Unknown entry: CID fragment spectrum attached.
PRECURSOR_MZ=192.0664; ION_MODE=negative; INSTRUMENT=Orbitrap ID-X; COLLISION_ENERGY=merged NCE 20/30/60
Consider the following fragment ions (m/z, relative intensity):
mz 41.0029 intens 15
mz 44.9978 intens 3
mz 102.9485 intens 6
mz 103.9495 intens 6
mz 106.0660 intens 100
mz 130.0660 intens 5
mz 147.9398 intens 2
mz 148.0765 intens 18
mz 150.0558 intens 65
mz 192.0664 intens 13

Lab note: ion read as [M-H]-, so M = 192.0664 + 1.0073 = 193.0737 Da.
3 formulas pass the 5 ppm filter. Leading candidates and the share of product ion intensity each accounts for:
C8H13F2NS 0.0 ppm, 45%
C10H11NO3 -1.1 ppm, 93%
C5H12ClN5O +3.3 ppm, 7%
C8H13F2NS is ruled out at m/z 150.0558, a fragment that C10H11NO3 explains as C8H8NO2-.
The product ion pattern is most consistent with C10H11NO3 (mass error -1.1 ppm, RDBE 6).
Top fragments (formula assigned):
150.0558 C8H8NO2-, loss of ketene (C2H2O)
148.0765 C9H10NO-, loss of carbon dioxide (CO2)
130.0660 C9H8N-, loss of CH2O3
106.0660 C7H8N-, loss of C3H2O3
41.0029 C2HO-, loss of C8H9NO2
Thus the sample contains 2-Acetamido-3-methylbenzoic acid (C10H11NO3), drawn as CC(=O)Nc1c(C)cccc1C(=O)O.
